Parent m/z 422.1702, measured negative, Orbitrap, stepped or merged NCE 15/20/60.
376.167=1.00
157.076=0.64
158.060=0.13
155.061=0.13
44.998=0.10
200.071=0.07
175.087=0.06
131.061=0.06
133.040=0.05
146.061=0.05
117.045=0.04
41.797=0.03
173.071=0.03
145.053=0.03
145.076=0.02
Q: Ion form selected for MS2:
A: [M+HCOO]-
Q: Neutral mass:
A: 377.1739
Q: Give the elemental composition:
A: C22H23N3O3
Q: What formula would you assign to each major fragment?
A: 376.167 C22H22N3O3-; 200.071 C12H10NO2-; 158.060 C10H8NO-; 157.076 C10H9N2-; 155.061 C10H7N2-
Q: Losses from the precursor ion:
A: CH2O2 (formic acid from the adduct) to 376.167
Q: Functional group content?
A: amide; lactam; benzene ring
Q: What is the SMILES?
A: C1CCC(=O)N1c1ccccc1NC(=O)CCCc1ccc2c(c1)CC(=O)N2
